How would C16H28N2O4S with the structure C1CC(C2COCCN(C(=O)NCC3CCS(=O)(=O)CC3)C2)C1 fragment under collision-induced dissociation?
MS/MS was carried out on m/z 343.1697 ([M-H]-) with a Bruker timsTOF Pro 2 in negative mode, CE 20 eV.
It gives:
ProductMz & Height & assignment \\
96.0825 & 11.9 & C6H10N- \\
124.1126 & 24.1 & C8H14N- \\
145.0330 & 4.5 & C6H9O2S- \\
154.1235 & 32.3 & C9H16NO- \\
160.0436 & 4.9 & C6H10NO2S- \\
188.0387 & 58.6 & C7H10NO3S- \\
343.1697 & 100.0 & C16H27N2O4S- \\
CCS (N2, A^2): 183.3
